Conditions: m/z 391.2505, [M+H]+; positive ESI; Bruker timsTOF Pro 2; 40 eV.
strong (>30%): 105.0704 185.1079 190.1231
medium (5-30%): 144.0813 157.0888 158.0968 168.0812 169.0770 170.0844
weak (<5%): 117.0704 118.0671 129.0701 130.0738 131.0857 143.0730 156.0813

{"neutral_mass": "390.2420", "precursor_ion": "C24H31N4O+", "fragments": "190.1231 C12H16NO+, 185.1079 C12H13N2+, 170.0844 C11H10N2+, 158.0968 C11H12N+, 105.0704 C8H9+", "formula": "C24H30N4O", "rdbe": "12", "groups": "alcohol; secondary amine; tertiary amine; benzene ring; pyrrolidine; pyrazole", "smiles": "C1(O)CCN(Cc2ccccc2CNCc2ccc(C)cc2-c2cnn(C)c2)C1"}
